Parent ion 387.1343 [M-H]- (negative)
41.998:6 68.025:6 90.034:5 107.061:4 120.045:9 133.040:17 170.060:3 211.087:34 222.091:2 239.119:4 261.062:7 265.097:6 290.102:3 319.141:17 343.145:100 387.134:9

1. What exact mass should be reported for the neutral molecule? 388.1423
2. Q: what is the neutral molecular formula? C23H20N2O4
3. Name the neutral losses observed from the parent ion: CO2 (carbon dioxide) to 343.145
4. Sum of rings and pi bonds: 15
5. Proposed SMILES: O=C(CCc1ccccc1)Nc1cccc(NC(=O)c2ccccc2C(=O)O)c1
6. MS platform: Orbitrap ID-X
7. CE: stepped or merged NCE 20/30/60
